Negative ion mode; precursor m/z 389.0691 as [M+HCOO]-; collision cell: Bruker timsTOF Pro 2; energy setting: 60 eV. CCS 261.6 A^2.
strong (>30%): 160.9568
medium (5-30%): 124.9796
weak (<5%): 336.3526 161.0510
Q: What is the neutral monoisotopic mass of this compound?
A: 344.0694
Q: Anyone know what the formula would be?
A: C15H18Cl2N2O3
Q: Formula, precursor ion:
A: C16H19Cl2N2O5-
Q: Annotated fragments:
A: 160.9568 C6H3Cl2O-; 124.9796 C6H2ClO-
Q: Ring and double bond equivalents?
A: 7
Q: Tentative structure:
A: O=C(CCOc1cc(Cl)ccc1Cl)NCC1CCCC(=O)N1
